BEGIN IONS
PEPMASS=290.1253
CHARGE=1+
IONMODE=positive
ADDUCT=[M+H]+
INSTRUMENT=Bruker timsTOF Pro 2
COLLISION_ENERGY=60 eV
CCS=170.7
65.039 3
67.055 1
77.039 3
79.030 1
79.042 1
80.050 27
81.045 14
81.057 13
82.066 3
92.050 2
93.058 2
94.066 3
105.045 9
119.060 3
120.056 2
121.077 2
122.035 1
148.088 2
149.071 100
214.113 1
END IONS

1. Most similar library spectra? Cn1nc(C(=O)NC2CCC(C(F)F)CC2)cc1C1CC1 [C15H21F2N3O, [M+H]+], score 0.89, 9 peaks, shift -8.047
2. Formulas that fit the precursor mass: C13H15N5O3 (+1.8 ppm), C11H17F2N5S (+2.6 ppm), C7H20ClN5O5 (+9.4 ppm); 26 CHNOPSFCl formulas within 10 ppm
3. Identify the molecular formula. C13H15N5O3
4. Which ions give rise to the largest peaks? 149.071 C8H9N2O+, 105.045 C6H5N2+, 81.045 C4H5N2+
5. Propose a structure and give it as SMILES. Cn1nc(C(=O)Nc2ccn(CC(=O)O)n2)cc1C1CC1
6. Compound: 2-[3-(5-cyclopropyl-1-methyl-1H-pyrazole-3-amido)-1H-pyrazol-1-yl]acetic acid
